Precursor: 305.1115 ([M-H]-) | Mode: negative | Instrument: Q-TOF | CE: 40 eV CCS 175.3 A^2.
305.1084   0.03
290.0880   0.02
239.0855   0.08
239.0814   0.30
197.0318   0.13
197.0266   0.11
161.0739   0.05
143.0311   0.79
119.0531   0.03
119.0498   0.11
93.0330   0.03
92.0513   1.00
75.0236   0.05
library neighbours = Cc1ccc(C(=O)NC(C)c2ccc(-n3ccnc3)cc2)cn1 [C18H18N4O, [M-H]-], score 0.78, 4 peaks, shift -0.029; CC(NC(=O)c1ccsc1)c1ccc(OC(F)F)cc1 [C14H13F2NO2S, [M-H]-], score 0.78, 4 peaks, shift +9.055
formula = C16H16F2N2O2
fragments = 239.0814 C14H11N2O2-; 143.0311 C7H5F2O-; 119.0498 C8H7O-; 75.0236 C6H3-
rdbe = 9
smiles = Cc1ccc(C(=O)NC(C)c2ccc(OC(F)F)cc2)cn1
